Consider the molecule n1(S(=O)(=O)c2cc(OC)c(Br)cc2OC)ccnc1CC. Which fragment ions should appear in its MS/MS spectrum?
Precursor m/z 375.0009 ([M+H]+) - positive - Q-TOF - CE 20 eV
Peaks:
108.0570   0.25 [C7H8O+], 136.0522   0.32 [C8H8O2+], 159.0228   0.07, 184.9596   0.05 [C7H6BrO+], 186.9752   0.14 [C7H8BrO+], 214.9704   0.79 [C8H8BrO2+], 230.9660   0.25, 278.9330   0.55 [C8H8BrO4S+], 375.0022   1.00 [C13H16BrN2O4S+]
CCS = 172.5
